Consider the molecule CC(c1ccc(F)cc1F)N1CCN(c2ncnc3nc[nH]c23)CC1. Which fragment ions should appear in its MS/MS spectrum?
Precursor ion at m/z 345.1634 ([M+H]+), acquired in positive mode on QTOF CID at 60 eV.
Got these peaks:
large (30-100%):
101.0391 [C8H5+],121.0456 [C8H6F+],141.0516 [C8H7F2+],162.0783 [C7H8N5+]
medium (5-30%):
75.0238 [C6H3+],135.0669,129.0456,119.0357 [C5H3N4+]
